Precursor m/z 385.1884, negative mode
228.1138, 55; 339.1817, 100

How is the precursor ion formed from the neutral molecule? [M+HCOO]-
Which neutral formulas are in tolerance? C19H24N4O2 (+0.8 ppm), C13H30Cl2N6 (-2.1 ppm), C17H29N2O3P (-4.1 ppm), C11H29ClN8S (-6.6 ppm); 38 CHNOPSFCl formulas within 10 ppm
Molecular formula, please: C19H24N4O2
Report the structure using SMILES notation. O=C(CCN1CCN(C(=O)c2cccc3cc[nH]c23)CC1)NC1CC1
Instrument: Bruker timsTOF Pro 2
Which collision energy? 20 eV
Collision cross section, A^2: 189.3
